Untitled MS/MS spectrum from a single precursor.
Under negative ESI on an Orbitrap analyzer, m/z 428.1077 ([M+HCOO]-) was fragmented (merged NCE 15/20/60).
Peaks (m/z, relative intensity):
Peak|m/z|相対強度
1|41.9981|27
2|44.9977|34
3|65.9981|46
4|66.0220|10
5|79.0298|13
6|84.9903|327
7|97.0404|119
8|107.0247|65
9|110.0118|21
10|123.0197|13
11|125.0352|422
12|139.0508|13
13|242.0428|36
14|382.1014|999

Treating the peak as [M+HCOO]- leaves a neutral of 428.1077 - 44.9982 = 383.1095 Da.
Mass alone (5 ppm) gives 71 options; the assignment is C17H16F3N3O4, error +0.5 ppm, RDBE 10.
Fragment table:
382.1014 C17H15F3N3O4-, loss of formic acid from the adduct (CH2O2)
125.0352 C5H5N2O2-, loss of C13H12F3NO4
107.0247 C5H3N2O-, loss of C13H14F3NO5
97.0404 C4H5N2O-, loss of C14H12F3NO5
84.9903 CF3O-, loss of C17H17N3O5
The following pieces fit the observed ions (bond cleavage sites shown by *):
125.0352 *n1cc(C(=O)OC)cn1
97.0404 *C(=O)c1cnn(*)c1
84.9903 *OC(F)(F)F
ID: COC(=O)c1cnn(CC(=O)NC2(c3ccc(OC(F)(F)F)cc3)CC2)c1  FORMULA: C17H16F3N3O4
